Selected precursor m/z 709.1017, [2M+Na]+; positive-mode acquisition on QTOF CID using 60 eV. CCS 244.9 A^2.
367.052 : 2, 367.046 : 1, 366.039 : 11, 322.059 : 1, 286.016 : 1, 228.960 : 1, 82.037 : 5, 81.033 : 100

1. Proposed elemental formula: C14H17NO5S2
2. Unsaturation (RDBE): 7
3. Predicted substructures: carboxylic acid, sulfonamide, furan, thiophene
4. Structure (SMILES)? Cc1csc(C(=O)O)c1S(=O)(=O)N(Cc1ccco1)C(C)C
